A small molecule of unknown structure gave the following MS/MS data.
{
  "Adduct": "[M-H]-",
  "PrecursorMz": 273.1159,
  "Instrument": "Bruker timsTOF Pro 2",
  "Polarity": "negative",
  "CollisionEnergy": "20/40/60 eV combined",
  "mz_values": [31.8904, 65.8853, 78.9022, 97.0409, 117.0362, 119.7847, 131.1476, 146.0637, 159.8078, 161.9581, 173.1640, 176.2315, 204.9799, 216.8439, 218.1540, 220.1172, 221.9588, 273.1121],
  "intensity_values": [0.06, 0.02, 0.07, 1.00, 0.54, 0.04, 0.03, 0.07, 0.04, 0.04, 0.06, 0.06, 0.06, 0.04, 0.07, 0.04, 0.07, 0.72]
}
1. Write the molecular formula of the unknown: C14H15FN4O
2. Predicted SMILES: O=C(Cn1ccnn1)NCC1(c2ccc(F)cc2)CC1
3. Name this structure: N-{[1-(4-fluorophenyl)cyclopropyl]methyl}-2-(1H-1,2,3-triazol-1-yl)acetamide
